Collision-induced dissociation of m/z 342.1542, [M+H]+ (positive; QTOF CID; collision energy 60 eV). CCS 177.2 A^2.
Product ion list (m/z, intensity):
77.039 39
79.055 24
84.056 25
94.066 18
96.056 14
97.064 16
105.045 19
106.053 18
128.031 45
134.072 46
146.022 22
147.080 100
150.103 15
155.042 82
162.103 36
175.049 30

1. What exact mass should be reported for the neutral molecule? 341.1463
2. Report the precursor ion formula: C15H19F3N5O+
3. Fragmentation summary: 175.049 C7H6F3N2+; 128.031 C6H4F2N+; 84.056 C3H6N3+
4. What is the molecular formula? C15H18F3N5O
5. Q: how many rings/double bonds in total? 8
6. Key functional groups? alcohol, aniline nitrogen, pyridine, trifluoromethyl
7. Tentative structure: Cc1nnc(C2CC(O)C(CNc3cccc(C(F)(F)F)n3)C2)[nH]1
